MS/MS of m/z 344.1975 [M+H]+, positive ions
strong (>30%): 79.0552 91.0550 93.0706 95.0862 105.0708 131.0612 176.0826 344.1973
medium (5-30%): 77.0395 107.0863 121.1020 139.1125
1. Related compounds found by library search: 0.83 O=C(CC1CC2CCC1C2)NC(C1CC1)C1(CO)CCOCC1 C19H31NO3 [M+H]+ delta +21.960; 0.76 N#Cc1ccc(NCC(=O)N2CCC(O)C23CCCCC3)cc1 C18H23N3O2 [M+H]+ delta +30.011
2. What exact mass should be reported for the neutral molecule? 343.1896
3. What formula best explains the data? C19H25N3O3
4. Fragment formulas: 176.0826 C9H10N3O+; 131.0612 C8H7N2+; 95.0862 C7H11+; 93.0706 C7H9+; 79.0552 C6H7+
5. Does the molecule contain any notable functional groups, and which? amide, alcohol, aniline nitrogen, nitrile, benzene ring
6. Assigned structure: N#Cc1ccc(NCC(=O)NC(C2CC2)C2(CO)CCOCC2)cc1
7. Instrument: Bruker timsTOF Pro 2
8. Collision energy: stepped 20/40/60 eV
9. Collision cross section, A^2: 188.7
